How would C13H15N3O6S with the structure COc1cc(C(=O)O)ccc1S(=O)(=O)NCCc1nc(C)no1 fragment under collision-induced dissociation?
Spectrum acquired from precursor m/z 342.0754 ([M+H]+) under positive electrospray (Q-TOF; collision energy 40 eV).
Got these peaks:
-----
peak 65.039 23
peak 67.055 25
peak 77.039 87 (C6H5+)
peak 79.054 67 (C6H7+)
peak 93.034 15 (C6H5O+)
peak 95.049 94 (C6H7O+)
peak 99.056 13 (C4H7N2O+)
peak 105.034 24 (C7H5O+)
peak 107.049 11 (C7H7O+)
peak 111.056 44 (C5H7N2O+)
peak 121.029 100 (C7H5O2+)
peak 123.045 22 (C7H7O2+)
peak 149.024 16 (C8H5O3+)
peak 149.036 8
peak 167.034 67
peak 215.002 39 (C8H7O5S+)
-----
CCS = 176.7
